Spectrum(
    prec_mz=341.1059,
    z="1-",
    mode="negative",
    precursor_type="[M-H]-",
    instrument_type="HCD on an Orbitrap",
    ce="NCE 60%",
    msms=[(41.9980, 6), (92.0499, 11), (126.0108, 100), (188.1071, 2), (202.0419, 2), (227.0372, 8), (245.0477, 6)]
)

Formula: C19H19ClN2O2
Smiles: O=C(Nc1ccc(Cl)cc1)c1ccccc1NC(=O)C1CCCC1
